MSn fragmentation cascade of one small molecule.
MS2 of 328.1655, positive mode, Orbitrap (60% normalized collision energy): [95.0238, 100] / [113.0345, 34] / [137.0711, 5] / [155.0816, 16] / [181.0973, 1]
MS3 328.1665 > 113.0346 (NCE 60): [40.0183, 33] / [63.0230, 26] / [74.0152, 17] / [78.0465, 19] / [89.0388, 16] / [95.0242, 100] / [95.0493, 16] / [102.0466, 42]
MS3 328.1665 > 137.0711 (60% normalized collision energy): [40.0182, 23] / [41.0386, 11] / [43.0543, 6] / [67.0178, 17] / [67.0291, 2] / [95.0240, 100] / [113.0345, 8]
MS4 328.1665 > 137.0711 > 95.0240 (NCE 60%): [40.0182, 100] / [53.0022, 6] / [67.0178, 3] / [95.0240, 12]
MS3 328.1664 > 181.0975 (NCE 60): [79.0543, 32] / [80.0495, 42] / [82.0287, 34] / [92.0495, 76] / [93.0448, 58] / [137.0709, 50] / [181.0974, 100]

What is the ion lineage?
C18H22N3O3+ -(C11H13NO2)-> C7H9N2O+ -(C3H6)-> C4H3N2O+
Question: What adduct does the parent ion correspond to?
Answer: [M+H]+
Question: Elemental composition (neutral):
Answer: C18H21N3O3
Question: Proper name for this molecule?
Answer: (3S,4R)-4-phenyl-1-[1-(propan-2-yl)-1H-pyrazole-3-carbonyl]pyrrolidine-3-carboxylic acid
Question: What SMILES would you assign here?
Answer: CC(C)n1ccc(C(=O)N2CC(C(=O)O)C(c3ccccc3)C2)n1
